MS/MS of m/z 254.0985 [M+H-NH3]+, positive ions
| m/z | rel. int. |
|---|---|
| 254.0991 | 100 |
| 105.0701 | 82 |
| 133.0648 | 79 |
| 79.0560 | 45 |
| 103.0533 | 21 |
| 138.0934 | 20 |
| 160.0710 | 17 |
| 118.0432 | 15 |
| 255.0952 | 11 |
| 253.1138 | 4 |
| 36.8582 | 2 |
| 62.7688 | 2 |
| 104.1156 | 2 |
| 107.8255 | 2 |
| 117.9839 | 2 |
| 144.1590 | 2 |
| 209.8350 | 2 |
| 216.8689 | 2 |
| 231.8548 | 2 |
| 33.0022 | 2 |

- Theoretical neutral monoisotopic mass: 270.1180
- Candidate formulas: C13H16F2N2O2 (-0.8 ppm), C6H13F3N8O (+4.9 ppm), C10H17F3N2O3 (-5.0 ppm); 23 CHNOPSFCl formulas within 10 ppm
- From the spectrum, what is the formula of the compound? C13H16F2N2O2
- Assigned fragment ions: 133.0648 C9H9O+; 105.0701 C8H9+; 103.0533 C8H7+
- SMILES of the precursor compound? N(CC(F)(F)CN)C(=O)C1CCOc2ccccc21
- Instrument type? Bruker timsTOF Pro 2
- Energy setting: 20/40/60 eV combined
- Collision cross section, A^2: 151.1
